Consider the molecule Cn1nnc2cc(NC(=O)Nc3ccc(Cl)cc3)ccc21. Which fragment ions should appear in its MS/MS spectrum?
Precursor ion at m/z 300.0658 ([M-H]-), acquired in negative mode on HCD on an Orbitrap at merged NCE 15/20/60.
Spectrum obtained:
119.0608 (7) C7H7N2-
126.0110 (100) C6H5ClN-
147.0670 (23) C7H7N4-
163.0329 (6)
300.0658 (10) C14H11ClN5O-
